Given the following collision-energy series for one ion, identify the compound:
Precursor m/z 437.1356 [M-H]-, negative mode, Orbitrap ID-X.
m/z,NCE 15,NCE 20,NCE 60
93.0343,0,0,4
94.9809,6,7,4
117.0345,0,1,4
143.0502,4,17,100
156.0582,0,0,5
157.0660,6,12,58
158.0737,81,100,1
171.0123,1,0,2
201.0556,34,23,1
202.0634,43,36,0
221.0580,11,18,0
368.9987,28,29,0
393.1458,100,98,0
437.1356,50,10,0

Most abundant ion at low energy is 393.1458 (C25H20F3O-); at high energy it is 143.0502 (C10H7O-).
1. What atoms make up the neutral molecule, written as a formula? C26H21F3O3
2. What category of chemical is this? Biphenyls and derivatives
3. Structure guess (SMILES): CC#CC(CC(=O)O)c1ccc(OCc2cccc(-c3ccc(C(F)(F)F)cc3)c2)cc1
